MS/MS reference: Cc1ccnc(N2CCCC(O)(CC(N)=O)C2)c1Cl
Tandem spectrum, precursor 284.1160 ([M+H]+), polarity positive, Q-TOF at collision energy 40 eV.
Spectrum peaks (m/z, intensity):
#peak_mz | Abund | ion
79.0543 | 7.9 | C6H7+
81.0699 | 6.5 | C6H9+
96.0444 | 4.1 | C5H6NO+
124.0758 | 9.4 | C7H10NO+
126.0105 | 6.3 | C6H5ClN+
143.0373 | 25.3 | C6H8ClN2+
155.0374 | 67.0 | C7H8ClN2+
193.0529 | 6.0 | C10H10ClN2+
206.0603 | 4.3 | C11H11ClN2+
221.0845 | 100.0 | C12H14ClN2+
